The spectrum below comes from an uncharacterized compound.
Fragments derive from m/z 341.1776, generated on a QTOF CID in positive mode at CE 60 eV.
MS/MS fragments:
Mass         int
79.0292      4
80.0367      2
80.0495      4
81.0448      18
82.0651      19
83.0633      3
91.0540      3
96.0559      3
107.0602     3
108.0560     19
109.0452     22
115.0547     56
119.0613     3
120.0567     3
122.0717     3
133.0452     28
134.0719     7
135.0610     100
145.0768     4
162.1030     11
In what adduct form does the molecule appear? [M+H]+
What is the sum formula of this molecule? C19H21FN4O
Key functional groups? amide; aniline nitrogen; benzene ring; piperidine; aryl fluoride
What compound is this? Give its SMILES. O=C(NC1CCc2ccc(F)cc21)C1CCN(c2cnccn2)CC1
